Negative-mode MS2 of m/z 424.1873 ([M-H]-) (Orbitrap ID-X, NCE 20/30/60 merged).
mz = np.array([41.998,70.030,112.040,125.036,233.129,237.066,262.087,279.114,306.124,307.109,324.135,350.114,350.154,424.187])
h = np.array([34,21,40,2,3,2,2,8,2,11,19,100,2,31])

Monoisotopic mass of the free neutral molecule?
425.1951
Empirical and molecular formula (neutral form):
C23H27N3O5
What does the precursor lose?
C5H8O2 (a Boc group, as isobutene + CO2) to 324.135
Signature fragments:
41.998 = cyanate
What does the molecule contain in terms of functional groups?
lactam, imide, carbamate, benzene ring, alkyne
Please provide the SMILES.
CC(C)(C)OC(=O)NCCCC#Cc1cccc2c1CN(C1CCC(=O)NC1=O)C2=O
What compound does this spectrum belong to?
tert-Butyl (5-(2-(2,6-dioxopiperidin-3-yl)-1-oxoisoindolin-4-yl)pent-4-yn-1-yl)carbamate
